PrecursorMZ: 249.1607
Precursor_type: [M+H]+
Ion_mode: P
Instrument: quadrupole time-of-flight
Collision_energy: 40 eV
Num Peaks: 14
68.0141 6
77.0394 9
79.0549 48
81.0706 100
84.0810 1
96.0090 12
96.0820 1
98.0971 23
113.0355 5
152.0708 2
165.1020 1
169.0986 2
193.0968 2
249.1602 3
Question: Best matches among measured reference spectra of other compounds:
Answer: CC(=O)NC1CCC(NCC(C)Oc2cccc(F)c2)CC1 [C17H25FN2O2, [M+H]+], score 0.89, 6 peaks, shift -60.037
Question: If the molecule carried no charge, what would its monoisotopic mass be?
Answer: 248.1525
Question: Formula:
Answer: C14H20N2O2
Question: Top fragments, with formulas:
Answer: 98.0971 C6H12N+; 96.0090 C4H2NO2+; 81.0706 C6H9+; 79.0549 C6H7+; 77.0394 C6H5+; 68.0141 C3H2NO+
Question: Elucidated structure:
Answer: CC(C)(C)c1nocc1C(=O)N1C2CCC1CC2
